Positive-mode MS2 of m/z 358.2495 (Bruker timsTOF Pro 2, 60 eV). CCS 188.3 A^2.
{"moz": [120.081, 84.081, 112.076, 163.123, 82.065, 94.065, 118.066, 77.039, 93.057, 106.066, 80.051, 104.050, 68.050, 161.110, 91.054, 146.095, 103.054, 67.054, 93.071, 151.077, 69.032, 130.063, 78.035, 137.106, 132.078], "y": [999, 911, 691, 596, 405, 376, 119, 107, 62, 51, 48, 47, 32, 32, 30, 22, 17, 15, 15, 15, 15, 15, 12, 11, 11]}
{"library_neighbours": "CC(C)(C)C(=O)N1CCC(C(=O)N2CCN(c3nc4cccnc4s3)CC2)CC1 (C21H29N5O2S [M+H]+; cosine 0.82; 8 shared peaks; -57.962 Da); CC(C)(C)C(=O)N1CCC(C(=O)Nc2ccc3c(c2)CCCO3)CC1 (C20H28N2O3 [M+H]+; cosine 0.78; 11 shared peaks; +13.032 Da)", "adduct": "[M+H]+", "neutral_mass": "357.2416", "formula": "C21H31N3O2", "precursor_ion": "C21H32N3O2+", "diagnostic_ions": "84.081 = tetrahydropyridinium (piperidine type), 77.039 = phenyl", "groups": "amide, aniline nitrogen, benzene ring, piperidine, piperazine", "smiles": "CC(C)(C)C(=O)N1CCC(C(=O)N2CCN(c3ccccc3)CC2)CC1"}
